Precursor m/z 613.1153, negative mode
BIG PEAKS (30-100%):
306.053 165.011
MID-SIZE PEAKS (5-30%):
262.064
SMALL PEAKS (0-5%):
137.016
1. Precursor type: [2M-H]-
2. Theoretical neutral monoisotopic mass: 307.0611
3. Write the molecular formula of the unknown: C15H14ClNO4
4. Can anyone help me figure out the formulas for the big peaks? 306.053 C15H13ClNO4-; 262.064 C14H13ClNO2-; 165.011 C9H6ClO-
5. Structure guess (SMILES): Cc1c(C(=O)N2CCC(C(=O)O)C2)oc2ccc(Cl)cc12
6. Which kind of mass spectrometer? Bruker timsTOF Pro 2
7. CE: 40 eV
8. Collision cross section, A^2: 226.9
